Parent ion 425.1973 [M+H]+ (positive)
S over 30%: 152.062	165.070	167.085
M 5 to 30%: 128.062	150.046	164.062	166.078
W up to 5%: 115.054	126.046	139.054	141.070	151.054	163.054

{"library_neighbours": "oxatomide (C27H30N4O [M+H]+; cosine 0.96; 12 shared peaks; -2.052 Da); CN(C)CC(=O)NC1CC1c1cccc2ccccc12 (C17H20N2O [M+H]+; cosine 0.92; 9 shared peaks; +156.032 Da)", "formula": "C26H24N4O2", "precursor_ion": "C26H25N4O2+", "fragments": "167.085 C13H11+; 166.078 C13H10+; 165.070 C13H9+; 164.062 C13H8+; 163.054 C13H7+; 141.070 C11H9+; 128.062 C10H8+; 115.054 C9H7+", "rdbe": "17", "smiles": "O=C(c1n[nH]c(=O)c2ccccc12)N1CCN(C(c2ccccc2)c2ccccc2)CC1", "instrument": "Orbitrap ID-X, MSn scans merged into one pseudo-MS2", "collision_energy": "stepped or merged NCE 15/20/40/60"}
